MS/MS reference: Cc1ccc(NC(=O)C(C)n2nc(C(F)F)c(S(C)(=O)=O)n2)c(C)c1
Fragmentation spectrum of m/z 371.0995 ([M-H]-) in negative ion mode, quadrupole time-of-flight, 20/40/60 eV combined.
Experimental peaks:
63.962:3[O2S-] 78.985:37[CH3O2S-] 112.031:3 118.992:3 140.063:3 196.000:100[C4H4F2N3O2S-] 224.031:27[C6H8F2N3O2S-] 371.099:10[C15H17F2N4O3S-]
Collision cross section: 194.4
